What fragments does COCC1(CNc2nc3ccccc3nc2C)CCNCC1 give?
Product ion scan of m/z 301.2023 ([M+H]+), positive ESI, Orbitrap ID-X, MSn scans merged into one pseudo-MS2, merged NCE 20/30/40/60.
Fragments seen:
big peaks, > 30 %: 142.123; 269.176; 301.202. mid-size peaks, 5–30 %: 45.034; 82.065; 110.096; 143.060; 172.087.
